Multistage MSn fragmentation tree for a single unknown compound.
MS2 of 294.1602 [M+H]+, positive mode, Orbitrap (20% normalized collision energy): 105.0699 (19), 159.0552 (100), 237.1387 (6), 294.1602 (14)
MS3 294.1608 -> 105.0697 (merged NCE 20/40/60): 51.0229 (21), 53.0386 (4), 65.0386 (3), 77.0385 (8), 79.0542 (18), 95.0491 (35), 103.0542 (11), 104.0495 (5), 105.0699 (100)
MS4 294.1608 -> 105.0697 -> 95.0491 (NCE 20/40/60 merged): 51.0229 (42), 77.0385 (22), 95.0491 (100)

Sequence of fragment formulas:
C18H20N3O+ -(C10H11N3O)-> C8H9+
Q: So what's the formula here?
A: C18H19N3O
Q: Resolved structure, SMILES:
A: Cc1cccc(CN(C)C(=O)c2cnn3ccc(C)cc23)c1
